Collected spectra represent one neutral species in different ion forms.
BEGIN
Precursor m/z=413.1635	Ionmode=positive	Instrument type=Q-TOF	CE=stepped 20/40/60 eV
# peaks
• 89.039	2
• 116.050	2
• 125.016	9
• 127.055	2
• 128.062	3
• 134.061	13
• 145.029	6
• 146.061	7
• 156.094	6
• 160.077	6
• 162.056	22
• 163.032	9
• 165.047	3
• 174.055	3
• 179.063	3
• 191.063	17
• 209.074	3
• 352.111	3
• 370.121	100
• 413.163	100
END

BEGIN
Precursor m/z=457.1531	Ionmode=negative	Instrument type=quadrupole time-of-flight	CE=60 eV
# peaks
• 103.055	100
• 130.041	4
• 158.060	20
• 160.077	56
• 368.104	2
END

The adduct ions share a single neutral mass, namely 412.1562 from 413.1635 as [M+H]+; 412.1549 from 457.1531 as [M+HCOO]-.
Question: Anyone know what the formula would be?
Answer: C23H25ClN2O3
Question: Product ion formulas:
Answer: from the [M+H]+ precursor, 370.121 C21H21ClNO3+; 191.063 C12H12Cl+; 162.056 C9H8NO2+; 134.061 C8H8NO+; 125.016 C7H6Cl+
Question: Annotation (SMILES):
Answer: CN1CC(C(=O)NCC2(c3cccc(Cl)c3)CCOCC2)c2ccccc2C1=O
Question: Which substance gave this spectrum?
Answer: N-{[4-(3-chlorophenyl)oxan-4-yl]methyl}-2-methyl-1-oxo-1,2,3,4-tetrahydroisoquinoline-4-carboxamide
